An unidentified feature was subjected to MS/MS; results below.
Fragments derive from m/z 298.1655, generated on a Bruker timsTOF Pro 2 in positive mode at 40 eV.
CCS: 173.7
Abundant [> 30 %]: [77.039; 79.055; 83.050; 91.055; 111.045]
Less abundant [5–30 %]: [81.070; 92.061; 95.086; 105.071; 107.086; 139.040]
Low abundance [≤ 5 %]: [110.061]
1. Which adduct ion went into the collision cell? [M+H]+
2. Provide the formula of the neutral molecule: C15H23NO5
3. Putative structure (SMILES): OC1C(O)C=C(C(=O)NC2CCOC(C3CC3)C2)CC1O
4. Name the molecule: (3R,4S,5R)-N-(2-cyclopropyloxan-4-yl)-3,4,5-trihydroxycyclohex-1-ene-1-carboxamide
